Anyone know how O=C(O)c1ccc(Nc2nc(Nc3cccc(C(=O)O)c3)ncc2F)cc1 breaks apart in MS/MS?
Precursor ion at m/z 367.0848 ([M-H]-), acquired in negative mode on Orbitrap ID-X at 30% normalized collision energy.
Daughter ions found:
over 30%: 279.1032,117.0449,203.0722,323.0927,367.0825 | 5 to 30%: 259.0969,161.0343 | up to 5%: 349.0718
